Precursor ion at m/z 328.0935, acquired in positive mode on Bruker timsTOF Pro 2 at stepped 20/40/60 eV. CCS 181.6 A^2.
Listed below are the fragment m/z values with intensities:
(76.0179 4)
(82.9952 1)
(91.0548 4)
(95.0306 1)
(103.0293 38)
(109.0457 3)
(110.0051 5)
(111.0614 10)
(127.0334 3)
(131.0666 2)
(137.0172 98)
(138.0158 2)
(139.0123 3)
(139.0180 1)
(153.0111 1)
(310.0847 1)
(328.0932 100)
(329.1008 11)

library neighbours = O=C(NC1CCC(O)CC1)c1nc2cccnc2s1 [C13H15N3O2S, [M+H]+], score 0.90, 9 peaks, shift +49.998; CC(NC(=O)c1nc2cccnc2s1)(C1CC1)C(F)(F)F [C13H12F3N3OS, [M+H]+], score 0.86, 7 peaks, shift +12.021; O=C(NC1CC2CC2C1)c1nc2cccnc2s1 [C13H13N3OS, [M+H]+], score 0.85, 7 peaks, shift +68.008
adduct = [M+H]+
neutral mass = 327.0853
candidate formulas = C9H18F5N3S2 (0.0 ppm), C14H15F2N3O2S (+2.8 ppm), C9H16ClF2N7S (+5.4 ppm), C8H18Cl2F3N5O (+6.6 ppm), C19H15F2NS (-9.5 ppm); 68 CHNOPSFCl formulas within 10 ppm
formula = C14H15F2N3O2S
fragments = 137.0172 C6H5N2S+; 109.0457 C4H7F2O+
groups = amide, alcohol, pyridine, thiazole
smiles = O=C(NCC1(O)CCC(F)(F)CC1)c1nc2cccnc2s1
